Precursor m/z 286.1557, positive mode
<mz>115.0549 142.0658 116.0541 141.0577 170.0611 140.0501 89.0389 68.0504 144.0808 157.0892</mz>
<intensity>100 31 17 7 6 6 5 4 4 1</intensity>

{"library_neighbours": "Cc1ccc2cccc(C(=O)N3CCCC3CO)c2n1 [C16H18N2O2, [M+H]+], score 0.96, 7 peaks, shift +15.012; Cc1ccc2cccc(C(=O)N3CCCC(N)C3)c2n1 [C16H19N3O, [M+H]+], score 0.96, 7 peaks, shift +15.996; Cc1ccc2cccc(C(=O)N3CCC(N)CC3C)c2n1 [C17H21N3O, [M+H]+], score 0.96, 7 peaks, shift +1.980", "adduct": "[M+H]+", "formula": "C16H19N3O2", "precursor_ion": "C16H20N3O2+", "fragments": "170.0611 C11H8NO+; 142.0658 C10H8N+; 141.0577 C10H7N+; 140.0501 C10H6N+; 68.0504 C4H6N+", "rdbe": "9", "smiles": "COC1CNCC1NC(=O)c1ccc2nc(C)ccc2c1", "instrument": "Bruker timsTOF Pro 2", "collision_energy": "60 eV", "ccs": "174.3"}
